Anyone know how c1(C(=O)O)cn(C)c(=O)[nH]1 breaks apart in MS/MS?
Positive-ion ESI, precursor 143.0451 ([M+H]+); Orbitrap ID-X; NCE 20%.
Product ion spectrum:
INTENSE [over 30%]:
143.0457
MODERATE [5 to 30%]:
125.0350; 69.0448
